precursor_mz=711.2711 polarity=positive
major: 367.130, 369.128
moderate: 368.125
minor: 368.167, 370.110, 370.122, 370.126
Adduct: [2M+Na]+
Formula: C18H21ClN4O
Instrument: Bruker timsTOF Pro 2
Collision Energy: stepped 20/40/60 eV
Ccs: 287.0
